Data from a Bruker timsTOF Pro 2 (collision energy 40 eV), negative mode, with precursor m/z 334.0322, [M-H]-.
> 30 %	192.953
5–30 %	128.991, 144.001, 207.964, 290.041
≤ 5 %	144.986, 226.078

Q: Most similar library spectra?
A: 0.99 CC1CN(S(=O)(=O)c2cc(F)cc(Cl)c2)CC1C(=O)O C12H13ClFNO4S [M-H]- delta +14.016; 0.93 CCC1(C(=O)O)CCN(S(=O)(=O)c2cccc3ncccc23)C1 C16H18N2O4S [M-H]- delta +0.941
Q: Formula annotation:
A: C13H15ClFNO4S
Q: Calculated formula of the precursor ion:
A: C13H14ClFNO4S-
Q: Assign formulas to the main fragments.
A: 290.041 C12H14ClFNO2S-; 207.964 C6H4ClFNO2S-; 192.953 C6H3ClFO2S-; 128.991 C6H3ClF-
Q: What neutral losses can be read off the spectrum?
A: CO2 (carbon dioxide) to 290.041
Q: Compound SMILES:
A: CCC1C(C(=O)O)CCN1S(=O)(=O)c1cc(F)cc(Cl)c1
